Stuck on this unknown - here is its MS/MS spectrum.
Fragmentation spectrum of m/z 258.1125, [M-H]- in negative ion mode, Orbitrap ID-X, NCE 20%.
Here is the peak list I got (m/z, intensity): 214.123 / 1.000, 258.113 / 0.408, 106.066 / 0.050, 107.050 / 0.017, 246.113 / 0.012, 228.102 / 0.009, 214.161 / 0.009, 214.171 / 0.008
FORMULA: C15H17NO3
SMILES: Cc1ccc(NC(=O)C2C3CCCC32)cc1C(=O)O
